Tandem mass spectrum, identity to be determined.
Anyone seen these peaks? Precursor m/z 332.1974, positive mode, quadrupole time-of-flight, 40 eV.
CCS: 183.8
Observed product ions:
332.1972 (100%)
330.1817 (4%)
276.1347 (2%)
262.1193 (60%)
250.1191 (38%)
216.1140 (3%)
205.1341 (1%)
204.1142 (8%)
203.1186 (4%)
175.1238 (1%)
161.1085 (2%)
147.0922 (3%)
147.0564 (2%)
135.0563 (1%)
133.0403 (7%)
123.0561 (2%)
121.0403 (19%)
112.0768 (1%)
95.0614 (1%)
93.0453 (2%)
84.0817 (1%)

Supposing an [M+H]+ ion, M works out to 332.1974 - 1.0073 = 331.1901 Da.
Got 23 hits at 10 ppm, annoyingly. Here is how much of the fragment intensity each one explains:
C11H25N9OS -0.5 ppm, 86%
C18H25N3O3 +1.6 ppm, 100%
C11H22FN9O2 +6.3 ppm, 91%
We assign C18H25N3O3, which fits the MS/MS peaks best (+1.6 ppm; RDBE = 8).
Candidate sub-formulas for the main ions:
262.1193 C13H16N3O3+, loss of C5H10
250.1191 C12H16N3O3+, loss of C6H10
204.1142 C11H14N3O+, loss of C7H12O2
133.0403 C7H5N2O+, loss of C11H21NO2
121.0403 C6H5N2O+, loss of C12H21NO2
ID: CC1CCCCN1c1cc(C(=O)N2CCC(C)(C(=O)O)C2)ccn1  FORMULA: C18H25N3O3
